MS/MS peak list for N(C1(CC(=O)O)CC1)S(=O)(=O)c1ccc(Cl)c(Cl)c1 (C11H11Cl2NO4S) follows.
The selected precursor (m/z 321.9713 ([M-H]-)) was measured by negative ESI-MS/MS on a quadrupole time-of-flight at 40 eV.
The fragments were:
strong (>30%): 212.9662 208.9222 169.9569 158.9767 144.9615
medium (5-30%): 248.9446 223.9354 159.9730 149.0024
weak (<5%): 233.9229 160.9558 134.0265 63.9620
